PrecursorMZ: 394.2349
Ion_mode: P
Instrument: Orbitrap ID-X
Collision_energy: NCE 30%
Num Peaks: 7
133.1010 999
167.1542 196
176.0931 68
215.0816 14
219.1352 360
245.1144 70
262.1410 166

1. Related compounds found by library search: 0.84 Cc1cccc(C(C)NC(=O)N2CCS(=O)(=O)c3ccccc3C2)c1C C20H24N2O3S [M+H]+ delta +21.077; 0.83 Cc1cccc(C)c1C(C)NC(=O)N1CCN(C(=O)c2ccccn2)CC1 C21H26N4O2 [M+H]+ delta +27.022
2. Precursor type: [M+H]+
3. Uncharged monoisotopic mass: 393.2277
4. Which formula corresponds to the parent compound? C21H27N7O
5. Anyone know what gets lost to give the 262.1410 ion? C10H12
6. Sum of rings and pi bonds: 12
7. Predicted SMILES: Cc1cc(C)cc(C(C)NC(=O)N2CCN(c3ncnc4c3cnn4C)CC2)c1
8. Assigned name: N-[1-(3,5-dimethylphenyl)ethyl]-4-{1-methyl-1H-pyrazolo[3,4-d]pyrimidin-4-yl}piperazine-1-carboxamide
